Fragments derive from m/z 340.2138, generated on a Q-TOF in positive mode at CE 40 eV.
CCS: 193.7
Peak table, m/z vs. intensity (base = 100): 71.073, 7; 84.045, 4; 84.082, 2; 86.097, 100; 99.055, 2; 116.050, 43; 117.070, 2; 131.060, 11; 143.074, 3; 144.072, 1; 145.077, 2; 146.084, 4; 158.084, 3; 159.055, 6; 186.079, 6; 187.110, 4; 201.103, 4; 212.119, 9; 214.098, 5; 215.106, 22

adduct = [M+H]+
formula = C19H25N5O
smiles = CCC(c1nc(-c2cccc(Cn3nc(C)cc3C)c2)no1)N(C)C
